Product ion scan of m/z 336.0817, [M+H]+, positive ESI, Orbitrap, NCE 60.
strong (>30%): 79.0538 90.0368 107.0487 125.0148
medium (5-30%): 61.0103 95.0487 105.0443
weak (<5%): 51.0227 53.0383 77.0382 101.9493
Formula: C17H18ClNO2S
Groups: amide; thioether; benzene ring; furan; aryl chloride
Smiles: O=C(Cc1ccccc1Cl)N1CCSC(c2ccco2)CC1
